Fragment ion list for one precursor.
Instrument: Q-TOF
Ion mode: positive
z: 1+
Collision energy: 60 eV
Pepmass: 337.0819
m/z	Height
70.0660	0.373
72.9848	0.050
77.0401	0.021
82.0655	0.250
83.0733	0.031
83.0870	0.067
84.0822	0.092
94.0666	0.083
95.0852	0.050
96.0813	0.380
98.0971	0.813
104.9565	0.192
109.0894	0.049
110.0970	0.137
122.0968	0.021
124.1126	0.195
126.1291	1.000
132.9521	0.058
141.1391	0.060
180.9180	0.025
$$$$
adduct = [M+H]+
neutral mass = 336.0733
precursor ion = C13H22ClN2O2S2+
fragments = 126.1291 C8H16N+; 98.0971 C6H12N+; 96.0813 C6H10N+
diagnostic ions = 84.0822 = tetrahydropyridinium (piperidine type)
formula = C13H21ClN2O2S2
rdbe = 4
groups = tertiary amine, sulfonamide, piperidine, thiophene, aryl chloride
smiles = CC(C1CCN(C)CC1)N(C)S(=O)(=O)c1ccc(Cl)s1
